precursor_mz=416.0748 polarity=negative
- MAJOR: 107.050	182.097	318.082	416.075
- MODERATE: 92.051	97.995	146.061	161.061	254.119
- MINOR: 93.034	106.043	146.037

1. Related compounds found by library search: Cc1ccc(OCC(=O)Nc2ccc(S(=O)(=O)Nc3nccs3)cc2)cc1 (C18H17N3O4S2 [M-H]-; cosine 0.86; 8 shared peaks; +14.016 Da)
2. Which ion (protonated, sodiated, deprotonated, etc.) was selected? [M-H]-
3. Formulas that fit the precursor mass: C19H19N3O4S2 (+0.9 ppm), C15H18F2N5O3PS (-3.7 ppm), C24H17Cl2N3 (+5.1 ppm); 230 CHNOPSFCl formulas within 10 ppm
4. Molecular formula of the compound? C19H19N3O4S2
5. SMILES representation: Cc1cccc(OC(C)C(=O)Nc2ccc(S(=O)(=O)Nc3nccs3)cc2)c1
6. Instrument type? Bruker timsTOF Pro 2
7. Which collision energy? 20/40/60 eV combined
8. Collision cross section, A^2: 203.9
